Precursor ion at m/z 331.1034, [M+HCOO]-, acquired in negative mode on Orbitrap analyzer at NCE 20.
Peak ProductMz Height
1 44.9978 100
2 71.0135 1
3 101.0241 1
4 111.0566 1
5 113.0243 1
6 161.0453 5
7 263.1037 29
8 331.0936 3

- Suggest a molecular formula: C13H18O7
- Compound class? Organooxygen compounds
- Pathway, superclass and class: Shikimates and Phenylpropanoids / Phenylpropanoids (C6-C3)
- Tentative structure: COc1ccc(OC2OC(CO)C(O)C(O)C2O)cc1
- Identified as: Methylarbutin
- Known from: Arctostaphylos uva-ursi
